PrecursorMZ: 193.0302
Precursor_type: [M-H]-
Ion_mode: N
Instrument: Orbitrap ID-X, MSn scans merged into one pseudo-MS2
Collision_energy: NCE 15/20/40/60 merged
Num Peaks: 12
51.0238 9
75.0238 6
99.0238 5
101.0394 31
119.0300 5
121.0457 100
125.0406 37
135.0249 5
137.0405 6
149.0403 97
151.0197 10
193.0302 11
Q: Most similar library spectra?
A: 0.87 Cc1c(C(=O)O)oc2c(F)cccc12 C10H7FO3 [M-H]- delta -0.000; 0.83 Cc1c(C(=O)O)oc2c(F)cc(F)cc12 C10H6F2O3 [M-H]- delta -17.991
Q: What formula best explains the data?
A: C10H7FO3
Q: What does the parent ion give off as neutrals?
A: CO2 (carbon dioxide) to 149.0403
Q: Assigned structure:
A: O=C(O)Cc1coc2cc(F)ccc12
